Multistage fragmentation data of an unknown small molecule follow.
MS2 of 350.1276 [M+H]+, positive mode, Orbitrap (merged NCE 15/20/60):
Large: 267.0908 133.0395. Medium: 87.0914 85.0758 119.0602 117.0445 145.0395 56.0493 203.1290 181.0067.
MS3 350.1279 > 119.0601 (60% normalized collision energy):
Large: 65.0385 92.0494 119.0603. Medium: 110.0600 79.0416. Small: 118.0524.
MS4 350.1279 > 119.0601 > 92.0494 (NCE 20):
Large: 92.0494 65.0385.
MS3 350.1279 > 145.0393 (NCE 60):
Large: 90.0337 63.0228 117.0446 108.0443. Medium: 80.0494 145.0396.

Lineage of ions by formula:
C15H20N5O3S+ -(C8H13N3O3S)-> C7H7N2+ -(CHN)-> C6H6N+
Q: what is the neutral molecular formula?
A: C15H19N5O3S
Q: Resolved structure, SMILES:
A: C=CCNC(=O)N1CCN(S(=O)(=O)c2c[nH]c3ncccc23)CC1
